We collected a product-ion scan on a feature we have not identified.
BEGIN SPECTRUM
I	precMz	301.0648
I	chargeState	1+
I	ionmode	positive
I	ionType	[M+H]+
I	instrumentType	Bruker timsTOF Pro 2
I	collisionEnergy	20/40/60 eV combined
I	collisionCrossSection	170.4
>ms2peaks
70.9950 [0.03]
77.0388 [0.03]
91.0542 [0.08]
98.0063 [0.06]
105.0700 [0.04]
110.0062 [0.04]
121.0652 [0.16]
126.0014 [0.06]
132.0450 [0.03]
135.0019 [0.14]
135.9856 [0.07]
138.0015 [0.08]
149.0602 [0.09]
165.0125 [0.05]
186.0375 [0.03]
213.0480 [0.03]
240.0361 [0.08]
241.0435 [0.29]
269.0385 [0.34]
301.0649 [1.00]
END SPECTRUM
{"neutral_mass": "300.0569", "neutral_losses": "CH4O (methanol) to 269.0385", "diagnostic_ions": "91.0542 = benzyl/tropylium, 77.0388 = phenyl", "formula": "C15H12N2O3S", "smiles": "c1(Cc2nc3ccsc3c(=O)[nH]2)ccc(C(=O)OC)cc1"}
